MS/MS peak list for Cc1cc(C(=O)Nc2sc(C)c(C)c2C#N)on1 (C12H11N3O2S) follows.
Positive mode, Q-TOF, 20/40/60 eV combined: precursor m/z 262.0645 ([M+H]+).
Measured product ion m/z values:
major (> 30 %) | 84.0451
moderate (5–30 %) | 82.0296,110.0242,151.0331,163.0331,244.0546,262.0651
minor (≤ 5 %) | 97.0112,112.0399,118.0534,158.0839,165.0486,179.0279
